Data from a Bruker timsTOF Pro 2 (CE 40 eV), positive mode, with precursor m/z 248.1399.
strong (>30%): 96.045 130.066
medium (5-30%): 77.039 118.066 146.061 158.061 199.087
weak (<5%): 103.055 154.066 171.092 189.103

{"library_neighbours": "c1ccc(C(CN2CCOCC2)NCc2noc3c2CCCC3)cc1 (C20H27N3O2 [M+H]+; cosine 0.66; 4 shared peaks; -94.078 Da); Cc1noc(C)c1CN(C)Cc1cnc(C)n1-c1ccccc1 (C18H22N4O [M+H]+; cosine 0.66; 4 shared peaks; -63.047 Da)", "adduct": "[M+H]+", "neutral_mass": "247.1321", "formula": "C13H17N3O2", "diagnostic_ions": "77.039 = phenyl", "rdbe": "7", "smiles": "CNC(=O)c1ccccc1NC1CCN(C)C1=O", "name": "N-methyl-2-[(1-methyl-2-oxopyrrolidin-3-yl)amino]benzamide"}
